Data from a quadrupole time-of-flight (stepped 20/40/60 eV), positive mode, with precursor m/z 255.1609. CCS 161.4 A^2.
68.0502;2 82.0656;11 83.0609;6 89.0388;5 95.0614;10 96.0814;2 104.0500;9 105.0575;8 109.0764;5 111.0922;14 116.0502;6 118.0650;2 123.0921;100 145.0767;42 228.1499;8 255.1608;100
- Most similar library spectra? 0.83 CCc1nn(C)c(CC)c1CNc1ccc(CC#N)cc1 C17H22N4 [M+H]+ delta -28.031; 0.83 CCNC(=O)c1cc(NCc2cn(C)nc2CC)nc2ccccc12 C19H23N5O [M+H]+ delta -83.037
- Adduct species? [M+H]+
- So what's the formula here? C15H18N4
- Which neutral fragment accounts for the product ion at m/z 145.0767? C6H10N2
- Proposed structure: CCc1nn(C)cc1CNc1ccc(CC#N)cc1
